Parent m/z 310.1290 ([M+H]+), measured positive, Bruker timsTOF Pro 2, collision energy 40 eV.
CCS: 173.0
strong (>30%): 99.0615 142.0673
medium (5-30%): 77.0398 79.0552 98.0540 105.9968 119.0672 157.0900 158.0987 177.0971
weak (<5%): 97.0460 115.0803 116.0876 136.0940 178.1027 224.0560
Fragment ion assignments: 158.0987 C8H13FNO+, 105.9968 C2H4NO2S+, 99.0615 C6H8F+
State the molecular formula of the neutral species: C13H21F2NO3S
What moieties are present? amide
Resolved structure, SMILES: O=C(CS(=O)(=O)C1CCCC1)NC1CCC(F)(F)CC1
